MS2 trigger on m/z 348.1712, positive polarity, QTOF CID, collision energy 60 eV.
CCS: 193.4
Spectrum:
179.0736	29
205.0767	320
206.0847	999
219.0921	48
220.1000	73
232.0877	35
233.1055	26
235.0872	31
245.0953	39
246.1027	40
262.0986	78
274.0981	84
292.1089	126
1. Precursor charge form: [M+H]+
2. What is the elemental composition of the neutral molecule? C21H21N3O2
3. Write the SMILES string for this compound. CC1(C)COCCN1C(=O)c1cc(-c2ccncc2)nc2ccccc12
